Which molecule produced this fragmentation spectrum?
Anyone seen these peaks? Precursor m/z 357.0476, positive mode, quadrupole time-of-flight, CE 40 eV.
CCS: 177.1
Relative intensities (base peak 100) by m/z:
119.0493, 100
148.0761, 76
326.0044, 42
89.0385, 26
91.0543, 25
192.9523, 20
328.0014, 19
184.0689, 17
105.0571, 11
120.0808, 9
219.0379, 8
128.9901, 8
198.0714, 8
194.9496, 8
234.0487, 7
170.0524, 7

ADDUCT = [M+H]+
NEUTRAL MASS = 356.0398
FORMULA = C15H14ClFN2O3S
RDBE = 9
GROUPS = amide; sulfonamide; benzene ring; aryl fluoride; aryl chloride
SMILES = CNC(=O)c1cccc(CNS(=O)(=O)c2cccc(Cl)c2F)c1
